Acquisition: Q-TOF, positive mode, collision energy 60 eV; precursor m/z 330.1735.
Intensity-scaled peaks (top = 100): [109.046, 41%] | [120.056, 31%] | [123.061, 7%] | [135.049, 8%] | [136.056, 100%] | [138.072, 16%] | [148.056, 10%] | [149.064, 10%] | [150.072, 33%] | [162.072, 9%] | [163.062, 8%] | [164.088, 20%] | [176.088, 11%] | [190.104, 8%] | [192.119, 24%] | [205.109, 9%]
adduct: [M+H]+
formula: C17H20FN5O
smiles: Cc1ccc(F)c(N2CCCC(Nc3ccc(C(N)=O)nn3)C2)c1
name: 6-{[1-(2-fluoro-5-methylphenyl)piperidin-3-yl]amino}pyridazine-3-carboxamide
